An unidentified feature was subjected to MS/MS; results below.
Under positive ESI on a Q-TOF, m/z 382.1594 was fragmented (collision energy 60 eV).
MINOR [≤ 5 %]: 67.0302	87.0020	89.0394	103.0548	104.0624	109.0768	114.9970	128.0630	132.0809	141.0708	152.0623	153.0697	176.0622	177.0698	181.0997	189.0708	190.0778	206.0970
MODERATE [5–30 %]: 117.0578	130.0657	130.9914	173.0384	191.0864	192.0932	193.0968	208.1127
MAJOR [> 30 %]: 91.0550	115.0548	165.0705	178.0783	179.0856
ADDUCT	[M+H]+
FORMULA	C21H23N3O2S
NAME	4-phenyl-2-{[1-(propan-2-yl)-1H-imidazol-4-yl]sulfonyl}-1,2,3,4-tetrahydroisoquinoline
SMILES	CC(C)n1cnc(S(=O)(=O)N2Cc3ccccc3C(c3ccccc3)C2)c1
